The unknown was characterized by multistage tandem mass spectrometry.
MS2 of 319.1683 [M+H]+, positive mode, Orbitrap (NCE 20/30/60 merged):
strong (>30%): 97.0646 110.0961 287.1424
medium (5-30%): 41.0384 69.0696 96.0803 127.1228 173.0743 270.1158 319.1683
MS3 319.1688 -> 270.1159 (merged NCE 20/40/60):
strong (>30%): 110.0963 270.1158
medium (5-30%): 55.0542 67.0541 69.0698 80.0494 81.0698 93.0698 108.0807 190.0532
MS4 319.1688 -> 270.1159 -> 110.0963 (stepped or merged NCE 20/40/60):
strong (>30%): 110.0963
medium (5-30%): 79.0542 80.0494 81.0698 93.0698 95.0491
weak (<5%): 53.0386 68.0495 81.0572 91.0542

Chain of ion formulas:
C14H27N2O4S+ -(CH7NO)-> C13H20NO3S+ -(C6H8O3S)-> C7H12N+
1. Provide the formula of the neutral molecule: C14H26N2O4S
2. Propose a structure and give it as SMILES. COC1(CS(=O)(=O)N2CC3CCCC3(N)C2)CCOCC1
